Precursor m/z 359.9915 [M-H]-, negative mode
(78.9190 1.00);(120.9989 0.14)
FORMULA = C13H16BrNO4S
SMILES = C1(CC)C(C(=O)O)CCN1S(=O)(=O)c1ccccc1Br
INSTRUMENT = Bruker timsTOF Pro 2
COLLISION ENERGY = 60 eV
CCS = 186.1
